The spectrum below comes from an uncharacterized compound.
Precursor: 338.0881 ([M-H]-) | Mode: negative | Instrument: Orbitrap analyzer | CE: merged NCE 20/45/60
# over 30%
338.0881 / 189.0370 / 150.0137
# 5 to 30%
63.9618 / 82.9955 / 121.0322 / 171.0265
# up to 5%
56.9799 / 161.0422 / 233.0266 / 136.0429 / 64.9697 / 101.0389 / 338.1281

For [M-H]- the neutral molecule weighs 338.0881 + 1.0073 = 339.0954.
Filtering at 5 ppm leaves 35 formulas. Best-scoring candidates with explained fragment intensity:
C10H22N5O2PS2 +0.4 ppm, 99%
C9H18FN7O2S2 +1.9 ppm, 100%
C16H21NO3S2 -2.7 ppm, 100%
C16H18FNO4S +3.9 ppm, 100%
Candidate C16H21NO3S2 preferred (-2.7 ppm, RDBE 7); candidates such as C9H18FN7O2S2 achieve the same coverage only with more heteroatom kinds.
Proposed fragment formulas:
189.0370 C11H9OS-, loss of C5H11NO2S
171.0265 C11H7S-, loss of C5H13NO3S
121.0322 C4H9O2S-, loss of C12H11NOS
82.9955 C4H3S-, loss of C12H17NO3S
63.9618 O2S-, loss of C16H20NOS
56.9799 C2HS-, loss of C14H19NO3S
The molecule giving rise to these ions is c1(C(O)c2ccccc2)ccc(CNS(=O)(=O)CC(C)C)s1 (C16H21NO3S2).
A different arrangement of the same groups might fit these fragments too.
